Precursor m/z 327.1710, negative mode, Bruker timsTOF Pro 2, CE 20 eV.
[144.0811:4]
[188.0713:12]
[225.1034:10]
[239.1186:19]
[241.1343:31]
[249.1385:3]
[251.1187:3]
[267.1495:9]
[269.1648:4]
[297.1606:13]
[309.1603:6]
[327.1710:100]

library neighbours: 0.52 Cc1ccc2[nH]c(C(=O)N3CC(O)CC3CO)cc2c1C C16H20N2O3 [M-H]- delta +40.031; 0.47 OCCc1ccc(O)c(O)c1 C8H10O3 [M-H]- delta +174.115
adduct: [M-H]-
neutral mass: 328.1787
candidate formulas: C16H28ClF3O (+0.6 ppm), C19H24N2O3 (-1.3 ppm), C13H25N6O2P (+1.9 ppm), C10H29N6O2PS (-8.4 ppm), C11H29ClN6OS (-8.9 ppm); 37 CHNOPSFCl formulas within 10 ppm
formula: C19H24N2O3
precursor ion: C19H23N2O3-
neutral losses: CH2O (formaldehyde) to 297.1606
groups: amide, benzene ring, indole, morpholine
smiles: CCc1cccc2[nH]c(C(=O)N3CC(C)(C)OC4COCC43)cc12
name: rac-2-[(4aR,7aS)-2,2-dimethyl-hexahydro-2H-furo[3,4-b][1,4]oxazine-4-carbonyl]-4-ethyl-1H-indole
